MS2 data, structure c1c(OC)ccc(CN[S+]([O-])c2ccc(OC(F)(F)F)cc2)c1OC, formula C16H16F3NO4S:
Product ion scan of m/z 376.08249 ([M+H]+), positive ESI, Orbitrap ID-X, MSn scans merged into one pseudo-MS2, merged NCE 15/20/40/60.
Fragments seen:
51.02287 9
52.03070 3
65.03846 36
68.99452 3
77.03845 22
78.04627 63
91.05409 77
95.04902 13
106.04120 9
121.06467 69
139.07524 16
151.07518 100
166.08616 4
208.98787 6
